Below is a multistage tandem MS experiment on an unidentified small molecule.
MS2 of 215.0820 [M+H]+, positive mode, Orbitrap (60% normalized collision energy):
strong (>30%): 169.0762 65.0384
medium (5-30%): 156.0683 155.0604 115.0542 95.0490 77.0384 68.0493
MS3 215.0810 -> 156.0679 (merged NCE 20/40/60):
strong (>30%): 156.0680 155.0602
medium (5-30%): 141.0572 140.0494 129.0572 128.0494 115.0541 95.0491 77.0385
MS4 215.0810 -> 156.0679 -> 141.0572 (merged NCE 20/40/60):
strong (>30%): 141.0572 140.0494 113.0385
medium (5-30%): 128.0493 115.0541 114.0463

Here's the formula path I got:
C12H11N2O2+ -(C2H3O2)-> C10H8N2+ -(HN)-> C10H7N+
{"formula": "C12H10N2O2", "smiles": "n1nc(-c2ccc(C(=O)O)cc2)ccc1C", "name": "4-(6-METHYLPYRIDAZIN-3-YL)BENZOIC ACID"}
